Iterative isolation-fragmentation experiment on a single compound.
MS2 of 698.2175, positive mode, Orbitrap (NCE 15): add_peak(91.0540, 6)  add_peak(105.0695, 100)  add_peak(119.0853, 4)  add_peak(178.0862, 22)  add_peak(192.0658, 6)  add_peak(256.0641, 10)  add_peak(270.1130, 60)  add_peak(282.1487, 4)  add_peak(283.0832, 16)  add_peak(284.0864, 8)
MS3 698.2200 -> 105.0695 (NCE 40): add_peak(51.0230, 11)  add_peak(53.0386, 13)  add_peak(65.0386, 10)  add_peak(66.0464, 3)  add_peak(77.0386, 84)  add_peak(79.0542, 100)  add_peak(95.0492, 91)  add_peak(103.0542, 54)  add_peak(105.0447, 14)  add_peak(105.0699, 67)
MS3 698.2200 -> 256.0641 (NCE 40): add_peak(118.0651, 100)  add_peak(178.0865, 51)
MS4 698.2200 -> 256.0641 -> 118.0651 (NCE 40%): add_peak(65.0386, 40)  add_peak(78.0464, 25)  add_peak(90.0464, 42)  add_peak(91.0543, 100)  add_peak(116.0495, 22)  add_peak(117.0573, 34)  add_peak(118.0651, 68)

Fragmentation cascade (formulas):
C34H40N3O9S2+ -(C26H31N3O9S2)-> C8H9+
C34H40N3O9S2+ -(C23H26N2O5S)-> C11H14NO4S+ -(C3H6O4S)-> C8H8N+
{"adduct": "[M+NH4]+", "formula": "C34H36N2O9S2", "smiles": "COC(=O)CN(c1ccc(CN(c2ccc(OCc3ccc(C)cc3)c(C(=O)OC)c2)S(=O)(=O)Cc2ccccc2)cc1)S(C)(=O)=O", "name": "PTP1B-IN-2"}
